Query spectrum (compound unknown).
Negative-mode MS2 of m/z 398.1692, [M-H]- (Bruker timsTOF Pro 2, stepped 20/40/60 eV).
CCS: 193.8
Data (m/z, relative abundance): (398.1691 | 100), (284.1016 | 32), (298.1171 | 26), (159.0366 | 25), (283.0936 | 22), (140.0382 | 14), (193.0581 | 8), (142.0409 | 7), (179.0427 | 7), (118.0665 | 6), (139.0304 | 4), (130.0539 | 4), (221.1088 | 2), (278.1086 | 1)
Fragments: 298.1171 C17H14F2N3-; 284.1016 C16H12F2N3-; 193.0581 C10H7F2N2-; 179.0427 C9H5F2N2-; 159.0366 C9H4FN2-; 140.0382 C9H4N2-; 139.0304 C9H3N2-; 118.0665 C8H8N-
Formula: C22H23F2N3O2
Smiles: OC1(CN(Cc2ccccc2)c2nc(C(F)F)nc3ccccc23)CCOCC1
Name: 4-({benzyl[2-(difluoromethyl)quinazolin-4-yl]amino}methyl)oxan-4-ol
